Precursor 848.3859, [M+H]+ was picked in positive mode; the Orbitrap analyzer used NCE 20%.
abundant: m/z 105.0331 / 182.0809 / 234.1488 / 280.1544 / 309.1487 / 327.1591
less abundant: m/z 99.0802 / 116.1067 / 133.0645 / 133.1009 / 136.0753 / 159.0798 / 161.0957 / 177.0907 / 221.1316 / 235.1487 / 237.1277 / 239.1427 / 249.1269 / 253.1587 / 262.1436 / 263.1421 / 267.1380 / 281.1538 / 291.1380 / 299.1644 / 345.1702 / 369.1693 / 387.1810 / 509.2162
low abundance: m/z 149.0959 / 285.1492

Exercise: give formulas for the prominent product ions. 509.2162 C29H33O8+, 280.1544 C15H22NO4+, 262.1436 C15H20NO3+, 234.1488 C14H20NO2+, 116.1067 C6H14NO+, 105.0331 C7H5O+, 99.0802 C6H11O+. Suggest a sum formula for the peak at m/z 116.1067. C6H14NO+. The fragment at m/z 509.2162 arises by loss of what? C17H25NO6. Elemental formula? C46H57NO14. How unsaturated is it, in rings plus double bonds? 19. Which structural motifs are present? ester, amide, ketone, alcohol, benzene ring. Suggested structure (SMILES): CCCCCC(=O)NC(c1ccccc1)C(O)C(=O)OC1CC2(O)C(OC(=O)c3ccccc3)C3C4(OC(C)=O)COC4CC(O)C3(C)C(=O)C(OC(C)=O)C(=C1C)C2(C)C. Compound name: Taxol C. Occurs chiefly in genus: Taxus.
